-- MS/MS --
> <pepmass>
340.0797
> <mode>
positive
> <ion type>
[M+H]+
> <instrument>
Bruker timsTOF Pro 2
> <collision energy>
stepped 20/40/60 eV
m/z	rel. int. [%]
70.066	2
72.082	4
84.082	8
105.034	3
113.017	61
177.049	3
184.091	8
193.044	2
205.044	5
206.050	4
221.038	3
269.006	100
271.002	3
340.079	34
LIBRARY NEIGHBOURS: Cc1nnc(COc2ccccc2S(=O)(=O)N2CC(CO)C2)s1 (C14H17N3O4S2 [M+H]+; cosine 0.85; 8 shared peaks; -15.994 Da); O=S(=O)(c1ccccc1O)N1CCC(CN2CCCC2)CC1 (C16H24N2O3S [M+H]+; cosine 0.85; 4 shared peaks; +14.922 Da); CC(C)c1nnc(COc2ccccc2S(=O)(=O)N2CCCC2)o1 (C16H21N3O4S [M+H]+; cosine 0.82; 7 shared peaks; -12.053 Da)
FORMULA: C14H17N3O3S2
SMILES: Cc1nnc(COc2ccccc2S(=O)(=O)N2CCCC2)s1
NAME: 2-methyl-5-{[2-(pyrrolidine-1-sulfonyl)phenoxy]methyl}-1,3,4-thiadiazole
